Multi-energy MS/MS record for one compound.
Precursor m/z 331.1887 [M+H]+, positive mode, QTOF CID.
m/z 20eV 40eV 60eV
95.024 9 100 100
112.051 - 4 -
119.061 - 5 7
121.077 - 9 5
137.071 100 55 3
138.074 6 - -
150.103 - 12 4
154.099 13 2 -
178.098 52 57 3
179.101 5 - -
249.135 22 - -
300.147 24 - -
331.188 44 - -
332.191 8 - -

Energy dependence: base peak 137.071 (C7H9N2O+) at low CE -> 95.024 (C4H3N2O+) at high CE.
fragments: 300.147 C15H18N5O2+, 249.135 C12H17N4O2+, 178.098 C9H12N3O+, 154.099 C7H12N3O+, 150.103 C8H12N3+, 137.071 C7H9N2O+, 95.024 C4H3N2O+
formula: C16H22N6O2
smiles: CC(C)n1cc(C(=O)NC2CC(=O)N(C)C2c2ccnn2C)cn1
